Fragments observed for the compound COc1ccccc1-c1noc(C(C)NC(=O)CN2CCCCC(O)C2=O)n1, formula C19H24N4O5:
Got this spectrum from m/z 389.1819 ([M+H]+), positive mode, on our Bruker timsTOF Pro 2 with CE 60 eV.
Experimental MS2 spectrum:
big peaks | 114.092 [C6H12NO+]
mid-size peaks | 70.066 [C4H8N+], 85.065 [C5H9O+], 142.087 [C7H12NO2+], 170.081 [C8H12NO3+]
small peaks | 96.081 [C6H10N+]
